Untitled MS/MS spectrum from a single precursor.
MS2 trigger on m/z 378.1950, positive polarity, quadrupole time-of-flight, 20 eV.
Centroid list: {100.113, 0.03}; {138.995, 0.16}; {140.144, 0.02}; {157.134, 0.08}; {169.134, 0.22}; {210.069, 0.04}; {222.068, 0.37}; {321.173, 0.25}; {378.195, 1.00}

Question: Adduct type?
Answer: [M+H]+
Question: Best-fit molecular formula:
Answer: C20H28ClN3O2
Question: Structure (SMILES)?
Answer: c1cccc(Cl)c1C(=O)N1CCC(NC2C(=O)NCC2(CC)CC)CC1
Question: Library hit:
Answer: 3-{[1-(2-chlorobenzoyl)piperidin-4-yl]amino}-4,4-diethylpyrrolidin-2-one
